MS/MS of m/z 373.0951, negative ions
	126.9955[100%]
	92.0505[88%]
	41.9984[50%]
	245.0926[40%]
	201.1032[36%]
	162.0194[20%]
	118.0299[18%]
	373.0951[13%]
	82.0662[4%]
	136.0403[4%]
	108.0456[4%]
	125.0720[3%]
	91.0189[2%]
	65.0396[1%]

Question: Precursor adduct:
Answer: [M-H]-
Question: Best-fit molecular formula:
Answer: C19H19ClN2O4
Question: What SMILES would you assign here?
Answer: O=C(O)c1cccc(NC(=O)N2CCC(Oc3ccccc3Cl)CC2)c1
Question: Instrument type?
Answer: Orbitrap ID-X, MSn scans merged into one pseudo-MS2
Question: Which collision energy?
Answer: merged NCE 20/30/40/60
